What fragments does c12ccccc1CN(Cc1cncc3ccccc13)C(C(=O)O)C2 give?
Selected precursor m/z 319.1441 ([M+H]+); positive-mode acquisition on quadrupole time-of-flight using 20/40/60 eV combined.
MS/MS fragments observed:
Big peaks (above 30% of base peak) | 142.065 [C10H8N+] 144.081 [C10H10N+] 319.145 [C20H19N2O2+]
Mid-size peaks (5-30%) | 115.055 [C9H7+] 116.050 [C8H6N+] 130.065 [C9H8N+] 132.082 [C9H10N+] 176.071 [C10H10NO2+]
Small peaks (below 5%) | 103.055 [C8H7+] 140.050 [C10H6N+] 162.092 [C10H12NO+]
